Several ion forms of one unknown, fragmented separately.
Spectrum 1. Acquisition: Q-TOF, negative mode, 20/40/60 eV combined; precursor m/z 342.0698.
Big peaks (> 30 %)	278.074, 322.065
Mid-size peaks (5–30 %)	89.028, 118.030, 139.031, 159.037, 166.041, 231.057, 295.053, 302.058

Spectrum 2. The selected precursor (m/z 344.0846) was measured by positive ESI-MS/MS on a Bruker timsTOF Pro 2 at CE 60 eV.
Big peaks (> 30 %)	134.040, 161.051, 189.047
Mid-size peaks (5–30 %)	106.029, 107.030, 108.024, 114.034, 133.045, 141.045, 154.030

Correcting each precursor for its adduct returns 343.0771 from 342.0698 as [M-H]-, 343.0773 from 344.0846 as [M+H]+.
Formula	C17H11F2N3O3
Fragments	from the [M-H]- precursor, 322.065 C17H9FN3O3-; 302.058 C17H8N3O3-; 278.074 C16H9FN3O-; 166.041 C10H4N3-; 118.030 C7H4NO-
Smiles	O=C(O)c1ccc(F)c(NC(=O)c2ccc(-n3cccn3)c(F)c2)c1
